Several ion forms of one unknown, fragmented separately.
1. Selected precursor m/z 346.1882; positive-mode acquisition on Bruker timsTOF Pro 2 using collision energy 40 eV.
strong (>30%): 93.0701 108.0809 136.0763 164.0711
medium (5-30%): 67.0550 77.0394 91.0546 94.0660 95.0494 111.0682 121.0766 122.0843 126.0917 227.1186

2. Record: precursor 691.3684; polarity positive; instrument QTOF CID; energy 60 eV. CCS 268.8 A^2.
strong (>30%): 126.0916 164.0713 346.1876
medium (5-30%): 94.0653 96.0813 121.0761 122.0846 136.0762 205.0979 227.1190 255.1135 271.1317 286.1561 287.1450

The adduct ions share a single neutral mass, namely 345.1809 from 346.1882 as [M+H]+, 345.1806 from 691.3684 as [2M+H]+.
1. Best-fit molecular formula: C17H23N5O3
2. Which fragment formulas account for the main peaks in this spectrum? from the [2M+H]+ precursor, 346.1876 C17H24N5O3+; 164.0713 C9H10NO2+; 136.0762 C8H10NO+; 122.0846 C7H10N2+; 121.0761 C7H9N2+
3. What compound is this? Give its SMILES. COC1CN(C(=O)c2cc(O)nc(C(C)C)c2)CC1c1cn(C)nn1
